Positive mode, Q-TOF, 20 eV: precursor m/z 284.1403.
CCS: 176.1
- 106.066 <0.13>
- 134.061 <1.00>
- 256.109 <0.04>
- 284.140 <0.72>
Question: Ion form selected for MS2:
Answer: [M+H]+
Question: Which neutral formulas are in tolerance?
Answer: C13H18FN3O3 (-0.7 ppm), C7H19FN7O2P (+3.0 ppm), C16H17N3O2 (+3.3 ppm), C11H18ClN7 (+6.4 ppm), C12H23ClFNO3 (-7.2 ppm); 20 CHNOPSFCl formulas within 10 ppm
Question: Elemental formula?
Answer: C16H17N3O2
Question: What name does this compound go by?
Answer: 4-[(4-cyclobutyl-6-oxo-1,6-dihydropyrimidin-1-yl)methyl]benzamide
Question: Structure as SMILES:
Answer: NC(=O)c1ccc(Cn2cnc(C3CCC3)cc2=O)cc1
